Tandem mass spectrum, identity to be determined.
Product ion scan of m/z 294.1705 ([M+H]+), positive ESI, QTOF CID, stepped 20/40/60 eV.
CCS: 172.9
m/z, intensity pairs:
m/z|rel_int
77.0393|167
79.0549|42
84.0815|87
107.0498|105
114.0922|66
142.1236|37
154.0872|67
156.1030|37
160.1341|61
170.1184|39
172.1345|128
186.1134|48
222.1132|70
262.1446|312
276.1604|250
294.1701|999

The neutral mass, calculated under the [M+H]+ assumption, is 294.1705 - 1.0073 = 293.1632 Da.
Q: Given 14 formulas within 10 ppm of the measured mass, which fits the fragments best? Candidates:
C16H23NO4 +1.8 ppm, 100%
C11H24ClN5O2 +4.7 ppm, 72%
C10H24N5O3P +5.3 ppm, 82%
C9H20FN7O3 +7.0 ppm, 82%
C16H23NO4 is favoured by the fragmentation data (+1.8 ppm; RDBE 6).
Can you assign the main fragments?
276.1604 C16H22NO3+, loss of water (H2O)
262.1446 C15H20NO3+, loss of methanol (CH4O)
222.1132 C12H16NO3+, loss of C4H8O
172.1345 C9H18NO2+, loss of C7H6O2
107.0498 C7H7O+, loss of C9H17NO3
84.0815 C5H10N+, loss of C11H14O4
77.0393 C6H5+, loss of C10H19NO4; phenyl
Substructure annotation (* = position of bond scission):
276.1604 *C(COC)CN(CC(*)(C)C)C(=O)COc1ccccc1
262.1446 *CC1CN(C(=O)COc2ccccc2)CC(C)(C)O1
172.1345 *CC(=O)N1CC(C*)OC(C)(C)C1
107.0498 *COc1ccccc1
So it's C1C(COC)OC(C)(C)CN1C(=O)COc1ccccc1, which fits C16H23NO4.
A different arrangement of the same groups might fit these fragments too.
